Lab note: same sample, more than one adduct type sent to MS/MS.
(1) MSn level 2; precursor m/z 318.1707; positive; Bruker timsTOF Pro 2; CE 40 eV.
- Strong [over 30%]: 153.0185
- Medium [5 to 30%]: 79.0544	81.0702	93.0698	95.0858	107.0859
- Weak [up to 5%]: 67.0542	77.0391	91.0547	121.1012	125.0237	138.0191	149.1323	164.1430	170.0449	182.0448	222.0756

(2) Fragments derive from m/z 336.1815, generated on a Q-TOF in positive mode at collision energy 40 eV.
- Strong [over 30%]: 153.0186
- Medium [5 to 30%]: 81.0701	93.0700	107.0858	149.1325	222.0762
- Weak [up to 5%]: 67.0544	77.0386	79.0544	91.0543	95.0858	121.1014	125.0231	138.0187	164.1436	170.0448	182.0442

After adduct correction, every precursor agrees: 335.1740 from 318.1707 as [M+H-H2O]+; 335.1742 from 336.1815 as [M+H]+.
Formula: C18H25NO5
Fragments: from the [M+H-H2O]+ precursor, 153.0185 C7H5O4+; 107.0859 C8H11+; 93.0698 C7H9+; 81.0702 C6H9+; 79.0544 C6H7+
Smiles: COC(=O)c1ccc(C(=O)N2CCCC2C2CC(C)CCC2O)o1
